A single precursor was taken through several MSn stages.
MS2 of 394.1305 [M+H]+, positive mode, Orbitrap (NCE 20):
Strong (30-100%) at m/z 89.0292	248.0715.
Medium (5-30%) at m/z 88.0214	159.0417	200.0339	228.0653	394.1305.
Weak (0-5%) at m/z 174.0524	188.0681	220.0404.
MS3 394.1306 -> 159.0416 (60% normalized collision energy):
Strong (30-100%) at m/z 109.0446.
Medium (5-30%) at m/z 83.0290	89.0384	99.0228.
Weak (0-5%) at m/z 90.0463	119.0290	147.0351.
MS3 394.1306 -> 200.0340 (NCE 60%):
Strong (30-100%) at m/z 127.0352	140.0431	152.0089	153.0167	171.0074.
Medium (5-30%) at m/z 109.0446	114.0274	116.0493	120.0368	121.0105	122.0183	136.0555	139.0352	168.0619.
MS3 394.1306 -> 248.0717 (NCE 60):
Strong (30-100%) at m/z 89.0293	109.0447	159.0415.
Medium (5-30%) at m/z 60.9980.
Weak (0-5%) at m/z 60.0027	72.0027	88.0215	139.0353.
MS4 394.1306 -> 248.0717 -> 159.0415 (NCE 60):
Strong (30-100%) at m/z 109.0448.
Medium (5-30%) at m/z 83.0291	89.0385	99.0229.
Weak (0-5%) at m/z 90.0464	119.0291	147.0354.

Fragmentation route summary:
C18H19F3N5S+ -(C10H13N5S)-> C8H6F3+
C18H19F3N5S+ -(C7H6N4)-> C11H13F3NS+ -(C3H7NS)-> C8H6F3+
Which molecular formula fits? C18H18F3N5S. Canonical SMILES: c1cccc(CNCCCSc2nnnn2-c2ccccc2)c1C(F)(F)F.
